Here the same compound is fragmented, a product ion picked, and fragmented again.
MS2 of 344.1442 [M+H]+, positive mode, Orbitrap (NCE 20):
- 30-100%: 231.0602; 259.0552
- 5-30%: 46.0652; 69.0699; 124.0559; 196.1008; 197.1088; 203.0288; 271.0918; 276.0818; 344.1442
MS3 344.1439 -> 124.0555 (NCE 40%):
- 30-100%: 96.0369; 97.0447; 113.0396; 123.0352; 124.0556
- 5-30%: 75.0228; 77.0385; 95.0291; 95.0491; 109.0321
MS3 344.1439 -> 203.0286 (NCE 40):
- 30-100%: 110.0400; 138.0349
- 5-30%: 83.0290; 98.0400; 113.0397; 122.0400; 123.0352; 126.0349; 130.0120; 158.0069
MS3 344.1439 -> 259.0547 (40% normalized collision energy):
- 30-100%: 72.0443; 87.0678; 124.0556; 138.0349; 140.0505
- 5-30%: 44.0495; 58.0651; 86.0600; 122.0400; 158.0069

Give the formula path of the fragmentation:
C15H23FN3O3S+ -(C8H16N2O3S)-> C7H7FN+
C15H23FN3O3S+ -(C8H15NO)-> C7H8FN2O2S+
C15H23FN3O3S+ -(C5H11N)-> C10H12FN2O3S+
FORMULA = C15H22FN3O3S
SMILES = CC1CC(NS(=O)(=O)c2cc(F)ccc2NCC(=O)N(C)C)C1
